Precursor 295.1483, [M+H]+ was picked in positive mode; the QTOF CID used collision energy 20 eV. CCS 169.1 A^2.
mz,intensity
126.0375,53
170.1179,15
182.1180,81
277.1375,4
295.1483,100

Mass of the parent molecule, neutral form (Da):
294.1402
Proposed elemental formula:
C15H22N2O2S
Main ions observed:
277.1375 C15H21N2OS+, 182.1180 C10H16NO2+, 170.1179 C9H16NO2+, 126.0375 C6H8NS+
SMILES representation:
Cc1nc(CN2CC(C(=O)O)C3(CCCC3)C2)sc1C
Identify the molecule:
2-[(4,5-dimethyl-1,3-thiazol-2-yl)methyl]-2-azaspiro[4.4]nonane-4-carboxylic acid
